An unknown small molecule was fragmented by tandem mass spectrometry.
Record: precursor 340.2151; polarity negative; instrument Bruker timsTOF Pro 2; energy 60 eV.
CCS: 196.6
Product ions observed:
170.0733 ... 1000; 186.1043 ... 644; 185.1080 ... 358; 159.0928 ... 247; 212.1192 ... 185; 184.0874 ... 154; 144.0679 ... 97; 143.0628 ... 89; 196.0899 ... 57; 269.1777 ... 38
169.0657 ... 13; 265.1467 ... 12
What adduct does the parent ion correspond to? [M-H]-
Assigned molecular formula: C19H27N5O
Annotated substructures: amide; tertiary amine; benzene ring; piperidine; pyrimidine
Canonical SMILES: CNC(=O)CN1CCC(Nc2ncnc3ccc(C(C)C)cc23)CC1
